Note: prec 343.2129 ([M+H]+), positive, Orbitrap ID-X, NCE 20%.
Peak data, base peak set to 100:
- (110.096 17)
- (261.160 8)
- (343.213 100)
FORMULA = C19H26N4O2
SMILES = Cc1cnn(C2CC3CCC(C2)N3C(=O)CCc2c(C)noc2C)c1
